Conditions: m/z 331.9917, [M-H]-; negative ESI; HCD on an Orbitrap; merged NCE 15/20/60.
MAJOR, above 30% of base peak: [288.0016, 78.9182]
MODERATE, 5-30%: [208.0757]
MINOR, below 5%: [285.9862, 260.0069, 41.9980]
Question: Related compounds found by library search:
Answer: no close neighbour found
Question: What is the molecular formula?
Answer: C15H12BrNO3
Question: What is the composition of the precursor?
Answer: C15H11BrNO3-
Question: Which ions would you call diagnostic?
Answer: 78.9182 = bromide
Question: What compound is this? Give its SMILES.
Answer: Nc1c(CC(=O)O)cccc1C(=O)c1ccc(Br)cc1
Question: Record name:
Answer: Bromfenac
